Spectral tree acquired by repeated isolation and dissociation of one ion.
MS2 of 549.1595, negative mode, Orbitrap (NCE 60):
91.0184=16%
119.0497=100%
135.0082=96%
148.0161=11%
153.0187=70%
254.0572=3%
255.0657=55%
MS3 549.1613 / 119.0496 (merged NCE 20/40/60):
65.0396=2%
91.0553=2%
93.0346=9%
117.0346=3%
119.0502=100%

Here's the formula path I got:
C26H29O13-, minus C18H22O12 gives C8H7O-
Adduct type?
[M-H]-
Molecular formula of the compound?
C26H30O13
Known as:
Isoliquiritin apioside
Structure, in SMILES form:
O=C(C=Cc1ccc(OC2OC(CO)C(O)C(O)C2OC2OCC(O)(CO)C2O)cc1)c1ccc(O)cc1O
